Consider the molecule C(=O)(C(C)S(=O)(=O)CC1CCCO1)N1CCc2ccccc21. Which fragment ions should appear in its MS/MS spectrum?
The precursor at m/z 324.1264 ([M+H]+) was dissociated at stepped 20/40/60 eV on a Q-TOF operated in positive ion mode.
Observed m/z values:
(118.066 602) = C8H8N+
(119.073 495) = C8H9N+
(120.082 745) = C8H10N+
(146.061 162) = C9H8NO+
(146.097 161) = C10H12N+
(147.012 242) = C5H7O3S+
(174.092 361) = C11H12NO+
(175.100 999) = C11H13NO+
(205.053 146) = C8H13O4S+
(324.127 988) = C16H22NO4S+
